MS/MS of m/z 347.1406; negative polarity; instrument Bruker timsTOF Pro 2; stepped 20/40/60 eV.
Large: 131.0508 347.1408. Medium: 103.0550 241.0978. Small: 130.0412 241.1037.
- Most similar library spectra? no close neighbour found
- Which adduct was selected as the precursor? [M-H]-
- Provide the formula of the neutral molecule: C21H20N2O3
- RDBE: 13
- What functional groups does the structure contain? amide, lactam, benzene ring
- Can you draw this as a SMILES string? O=C(NCc1ccc(N2CCCC2=O)cc1)C1=Cc2ccccc2OC1
